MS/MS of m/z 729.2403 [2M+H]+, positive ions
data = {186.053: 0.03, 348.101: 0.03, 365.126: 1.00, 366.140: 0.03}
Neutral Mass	364.1172
Formula	C19H16N4O4
Instrument	Bruker timsTOF Pro 2
Collision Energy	20 eV
Ccs	268.8
